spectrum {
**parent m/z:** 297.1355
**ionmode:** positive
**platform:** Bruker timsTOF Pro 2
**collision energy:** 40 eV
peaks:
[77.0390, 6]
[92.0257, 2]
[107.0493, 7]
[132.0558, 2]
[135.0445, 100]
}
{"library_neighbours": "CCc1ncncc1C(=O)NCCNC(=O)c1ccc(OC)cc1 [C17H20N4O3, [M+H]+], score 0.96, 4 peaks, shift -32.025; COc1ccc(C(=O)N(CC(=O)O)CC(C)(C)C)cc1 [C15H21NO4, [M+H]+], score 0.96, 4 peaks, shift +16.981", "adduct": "[M+H]+", "neutral_mass": "296.1273", "formula": "C16H16N4O2", "fragments": "135.0445 C8H7O2+, 107.0493 C7H7O+, 77.0390 C6H5+", "smiles": "CN(Cc1nnc2ccccn12)C(=O)c1ccc(OC)cc1"}
